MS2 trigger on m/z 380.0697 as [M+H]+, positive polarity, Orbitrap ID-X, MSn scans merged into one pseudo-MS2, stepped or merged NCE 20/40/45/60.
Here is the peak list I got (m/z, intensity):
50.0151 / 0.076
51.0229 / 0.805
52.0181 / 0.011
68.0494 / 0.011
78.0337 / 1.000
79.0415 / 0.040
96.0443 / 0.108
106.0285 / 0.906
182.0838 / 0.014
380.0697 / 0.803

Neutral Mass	379.0627
Fragments	106.0285 C6H4NO+; 96.0443 C5H6NO+; 79.0415 C5H5N+; 78.0337 C5H4N+
Formula	C19H13N3O4S
Rdbe	15
Groups	ester; aniline nitrogen; sulfonamide; benzene ring; pyridine
Smiles	O=C(Oc1ccc(NC2=NS(=O)(=O)c3ccccc32)cc1)c1cccnc1
